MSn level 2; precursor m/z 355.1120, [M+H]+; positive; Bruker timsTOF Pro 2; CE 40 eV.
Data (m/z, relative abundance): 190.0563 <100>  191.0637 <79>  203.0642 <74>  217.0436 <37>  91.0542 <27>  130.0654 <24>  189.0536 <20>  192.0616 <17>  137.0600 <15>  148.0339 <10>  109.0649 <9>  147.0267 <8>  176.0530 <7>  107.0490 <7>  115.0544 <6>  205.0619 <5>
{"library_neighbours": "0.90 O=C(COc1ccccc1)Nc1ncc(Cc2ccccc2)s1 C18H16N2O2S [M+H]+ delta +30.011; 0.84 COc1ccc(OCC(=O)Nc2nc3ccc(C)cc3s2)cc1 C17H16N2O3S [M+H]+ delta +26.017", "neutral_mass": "354.1038", "formula": "C19H18N2O3S", "diagnostic_ions": "91.0542 = benzyl/tropylium", "groups": "amide, methoxy, benzene ring, thiazole", "smiles": "COc1ccc(OCC(=O)Nc2ncc(Cc3ccccc3)s2)cc1", "name": "N-(5-benzyl-1,3-thiazol-2-yl)-2-(4-methoxyphenoxy)acetamide"}
